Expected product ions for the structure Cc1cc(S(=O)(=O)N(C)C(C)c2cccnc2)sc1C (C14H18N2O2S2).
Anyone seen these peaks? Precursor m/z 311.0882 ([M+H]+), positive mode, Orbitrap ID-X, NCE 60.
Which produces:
major (>30%): 121.0757 [C7H9N2+] | moderate (5-30%): 58.0649 [C3H8N+]	79.0413 [C5H5N+]	80.0492 [C5H6N+]	94.0648 [C6H8N+]	106.0648 [C7H8N+]	107.0726 [C7H9N+]	108.0805 [C7H10N+]
